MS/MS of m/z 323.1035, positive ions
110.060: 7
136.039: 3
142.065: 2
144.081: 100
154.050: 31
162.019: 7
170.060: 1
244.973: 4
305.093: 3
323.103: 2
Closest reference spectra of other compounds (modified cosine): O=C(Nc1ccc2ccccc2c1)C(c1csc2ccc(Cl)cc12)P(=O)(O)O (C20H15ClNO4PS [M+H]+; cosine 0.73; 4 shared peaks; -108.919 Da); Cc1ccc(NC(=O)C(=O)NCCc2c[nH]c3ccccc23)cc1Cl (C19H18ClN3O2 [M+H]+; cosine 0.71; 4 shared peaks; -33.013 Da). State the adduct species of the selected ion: [M+H]+. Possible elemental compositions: C11H19F4O4P (+1.6 ppm), C18H14N2O4 (+2.7 ppm), C16H16F2N2OS (+3.4 ppm), C16H19FN2S2 (-3.6 ppm); 30 CHNOPSFCl formulas within 5 ppm. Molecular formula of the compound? C18H14N2O4. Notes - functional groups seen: carboxylic acid; phenol; urea; benzene ring. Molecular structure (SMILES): O=C(Nc1cc(O)cc(C(=O)O)c1)Nc1ccc2ccccc2c1. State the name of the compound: FzM1.8. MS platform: Orbitrap ID-X. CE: NCE 30.
